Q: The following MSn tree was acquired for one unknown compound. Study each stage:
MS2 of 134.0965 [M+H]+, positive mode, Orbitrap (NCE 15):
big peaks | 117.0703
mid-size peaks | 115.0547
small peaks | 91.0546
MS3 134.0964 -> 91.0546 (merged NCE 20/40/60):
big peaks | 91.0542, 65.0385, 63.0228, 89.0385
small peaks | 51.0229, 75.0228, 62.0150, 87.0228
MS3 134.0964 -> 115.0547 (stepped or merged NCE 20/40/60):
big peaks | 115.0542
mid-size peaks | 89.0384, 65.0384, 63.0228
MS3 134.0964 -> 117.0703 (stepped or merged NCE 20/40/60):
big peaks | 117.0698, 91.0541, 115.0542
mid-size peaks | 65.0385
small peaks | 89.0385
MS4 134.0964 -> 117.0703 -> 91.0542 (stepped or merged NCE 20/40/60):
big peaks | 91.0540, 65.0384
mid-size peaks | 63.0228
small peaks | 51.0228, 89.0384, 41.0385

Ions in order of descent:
C9H12N+ -(C2H5N)-> C7H7+
C9H12N+ -(H5N)-> C9H7+
C9H12N+ -(H3N)-> C9H9+ -(C2H2)-> C7H7+
1. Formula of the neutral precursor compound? C9H11N
2. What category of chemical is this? Organic nitrogen compounds > Organonitrogen compounds > Amines
3. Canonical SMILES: NC1CC1c1ccccc1
